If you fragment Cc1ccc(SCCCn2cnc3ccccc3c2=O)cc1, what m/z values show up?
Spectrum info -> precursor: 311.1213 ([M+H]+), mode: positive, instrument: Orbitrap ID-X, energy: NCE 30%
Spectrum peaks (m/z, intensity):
311.121  3, 187.086  15, 165.073  100, 163.057  6, 147.055  3, 137.042  60, 123.026  6, 73.010  3
